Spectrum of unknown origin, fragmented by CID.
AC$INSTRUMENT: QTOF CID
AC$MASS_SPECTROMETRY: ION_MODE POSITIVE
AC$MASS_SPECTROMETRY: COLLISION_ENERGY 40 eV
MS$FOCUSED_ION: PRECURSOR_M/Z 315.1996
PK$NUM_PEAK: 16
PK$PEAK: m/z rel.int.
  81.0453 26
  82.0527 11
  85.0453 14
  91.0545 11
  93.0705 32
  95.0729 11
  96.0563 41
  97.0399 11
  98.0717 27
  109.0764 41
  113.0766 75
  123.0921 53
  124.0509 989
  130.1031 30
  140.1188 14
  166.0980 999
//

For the [M+H]+ case the neutral comes to 315.1996 - 1.0073 = 314.1923 Da.
With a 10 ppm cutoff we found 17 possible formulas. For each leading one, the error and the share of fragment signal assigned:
C10H22N10O2 -1.3 ppm, 95%
C15H24F2N4O +1.6 ppm, 100%
C18H23FN4 +5.2 ppm, 16%
C14H26N4O4 -9.8 ppm, 95%
C15H24F2N4O explains m/z 113.0766 as C7H10F+, a fragment for which C10H22N10O2 has no subformula.
Record: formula C15H24F2N4O; mass accuracy +1.6 ppm; RDBE 5; chosen by fragment support.
Here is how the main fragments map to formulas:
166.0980 C8H12N3O+, loss of C7H13F2N
130.1031 C7H13FN+, loss of C8H12FN3O
124.0509 C5H6N3O+, loss of C10H19F2N
123.0921 C7H11N2+, loss of C8H14F2N2O
113.0766 C7H10F+, loss of C8H15FN4O
109.0764 C6H9N2+, loss of C9H16F2N2O
Structural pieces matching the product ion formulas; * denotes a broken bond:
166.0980 *C(=O)Nc1cn(C)nc1C(C)C
124.0509 *C(=O)Nc1cn(C)nc1*
123.0921 *c1cn(C)nc1C(C)C
Best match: 1-[2-(3,3-difluorocyclopentyl)ethyl]-3-[1-methyl-3-(propan-2-yl)-1H-pyrazol-4-yl]urea (C15H24F2N4O), SMILES c1c(NC(=O)NCCC2CCC(F)(F)C2)c(C(C)C)nn1C
Heads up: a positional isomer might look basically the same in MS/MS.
